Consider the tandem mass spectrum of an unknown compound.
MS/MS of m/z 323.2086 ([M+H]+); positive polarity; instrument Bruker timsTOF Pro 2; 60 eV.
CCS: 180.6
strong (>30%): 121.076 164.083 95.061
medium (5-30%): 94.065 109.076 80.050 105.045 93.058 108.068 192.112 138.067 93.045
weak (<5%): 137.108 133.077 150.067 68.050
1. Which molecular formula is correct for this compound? C16H26N4O3
2. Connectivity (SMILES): COCC1CN(C(=O)NCc2c(C3CCC3)cnn2C)CCO1
